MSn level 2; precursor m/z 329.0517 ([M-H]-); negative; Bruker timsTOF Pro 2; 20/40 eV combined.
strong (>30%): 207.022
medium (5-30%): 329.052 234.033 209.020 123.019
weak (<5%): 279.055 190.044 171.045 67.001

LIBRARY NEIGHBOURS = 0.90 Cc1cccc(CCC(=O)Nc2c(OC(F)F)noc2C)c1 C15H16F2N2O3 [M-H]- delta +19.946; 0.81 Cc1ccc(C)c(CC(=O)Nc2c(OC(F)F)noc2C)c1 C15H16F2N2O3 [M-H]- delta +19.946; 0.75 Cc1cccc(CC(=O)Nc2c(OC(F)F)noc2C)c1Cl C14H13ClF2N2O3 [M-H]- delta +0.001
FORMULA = C14H13ClF2N2O3
SMILES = Cc1onc(OC(F)F)c1NC(=O)CCc1ccccc1Cl
